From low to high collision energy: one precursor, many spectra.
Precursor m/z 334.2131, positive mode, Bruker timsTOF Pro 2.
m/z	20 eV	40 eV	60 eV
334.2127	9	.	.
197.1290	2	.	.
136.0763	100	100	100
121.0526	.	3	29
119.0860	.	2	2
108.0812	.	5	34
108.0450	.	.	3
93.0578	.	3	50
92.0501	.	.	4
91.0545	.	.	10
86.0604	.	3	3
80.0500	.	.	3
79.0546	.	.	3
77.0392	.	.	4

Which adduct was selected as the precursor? [M+H]+
Assigned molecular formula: C18H27N3O3
Any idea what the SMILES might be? CCc1c(C(=O)N2CCC(C3CCC(C(N)=O)O3)CC2)ccn1C
Which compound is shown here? (2R,5S)-5-[1-(2-ethyl-1-methyl-1H-pyrrole-3-carbonyl)piperidin-4-yl]oxolane-2-carboxamide
